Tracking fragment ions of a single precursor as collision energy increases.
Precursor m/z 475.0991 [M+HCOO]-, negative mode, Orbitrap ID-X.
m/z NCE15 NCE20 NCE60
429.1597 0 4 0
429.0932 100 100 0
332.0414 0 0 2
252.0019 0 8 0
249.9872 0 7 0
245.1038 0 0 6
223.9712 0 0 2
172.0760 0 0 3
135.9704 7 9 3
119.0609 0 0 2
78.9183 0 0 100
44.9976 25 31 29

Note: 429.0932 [C20H22BrN4O2-] is the top peak at low CE, replaced by 78.9183 [Br-] once the energy is high.
Question: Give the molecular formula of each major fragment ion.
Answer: 429.0932 C20H22BrN4O2-, 78.9183 Br-
Question: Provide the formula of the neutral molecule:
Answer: C20H23BrN4O2
Question: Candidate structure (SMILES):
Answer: O=C(NCc1cnc2n1CCCC2)C1CCCN1C(=O)c1ccc(Br)cc1
Question: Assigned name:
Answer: 1-(4-bromobenzoyl)-N-({5H,6H,7H,8H-imidazo[1,2-a]pyridin-3-yl}methyl)pyrrolidine-2-carboxamide
